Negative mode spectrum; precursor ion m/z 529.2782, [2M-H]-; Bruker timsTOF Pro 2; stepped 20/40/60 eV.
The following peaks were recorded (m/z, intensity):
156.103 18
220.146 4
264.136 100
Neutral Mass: 265.1426
Precursor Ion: C26H37N6O6-
Fragments: 264.136 C13H18N3O3-, 220.146 C12H18N3O-, 156.103 C8H14NO2-
Formula: C13H19N3O3
Rdbe: 6
Groups: carboxylic acid, amide, piperidine, pyrazole
Smiles: Cc1[nH]ncc1C(=O)N1CCCC(CCC(=O)O)C1
